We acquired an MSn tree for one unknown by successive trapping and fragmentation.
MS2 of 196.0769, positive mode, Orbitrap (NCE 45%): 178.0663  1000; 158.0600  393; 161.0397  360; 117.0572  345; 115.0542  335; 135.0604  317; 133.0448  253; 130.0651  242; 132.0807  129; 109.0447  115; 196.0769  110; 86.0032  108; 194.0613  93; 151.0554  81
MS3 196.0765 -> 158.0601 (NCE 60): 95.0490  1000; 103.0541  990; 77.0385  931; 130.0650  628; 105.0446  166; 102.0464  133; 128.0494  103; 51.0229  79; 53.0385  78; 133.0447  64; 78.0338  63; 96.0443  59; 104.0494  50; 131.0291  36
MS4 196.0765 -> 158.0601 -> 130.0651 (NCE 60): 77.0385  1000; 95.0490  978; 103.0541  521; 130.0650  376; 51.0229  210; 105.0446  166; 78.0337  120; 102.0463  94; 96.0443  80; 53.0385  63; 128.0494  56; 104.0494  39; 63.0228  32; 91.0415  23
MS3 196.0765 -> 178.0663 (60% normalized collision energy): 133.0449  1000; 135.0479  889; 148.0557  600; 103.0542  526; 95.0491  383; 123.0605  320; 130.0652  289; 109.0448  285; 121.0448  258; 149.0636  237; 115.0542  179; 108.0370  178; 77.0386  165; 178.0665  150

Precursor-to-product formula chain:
C10H11FNO2+ -(FH3O)-> C10H8NO+ -(CO)-> C9H8N+
C10H11FNO2+ -(H2O)-> C10H9FNO+
Adduct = [M+H]+
Formula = C10H10FNO2
Smiles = C(=O)(O)c1ccc(F)c2c1CNCC2
